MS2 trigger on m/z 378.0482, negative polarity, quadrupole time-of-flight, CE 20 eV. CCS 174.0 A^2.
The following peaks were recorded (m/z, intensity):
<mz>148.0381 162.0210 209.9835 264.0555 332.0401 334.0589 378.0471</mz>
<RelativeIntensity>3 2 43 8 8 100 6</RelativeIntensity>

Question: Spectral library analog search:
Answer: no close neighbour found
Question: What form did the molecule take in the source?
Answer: [M+HCOO]-
Question: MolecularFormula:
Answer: C11H10F3N5O2S
Question: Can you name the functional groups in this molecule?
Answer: sulfonamide, pyridine, trifluoromethyl
Question: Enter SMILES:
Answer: O=S(=O)(c1ccc(C(F)(F)F)nc1)N1CCn2cnnc2C1
Question: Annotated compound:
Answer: 5-{5H,6H,7H,8H-[1,2,4]triazolo[4,3-a]pyrazine-7-sulfonyl}-2-(trifluoromethyl)pyridine
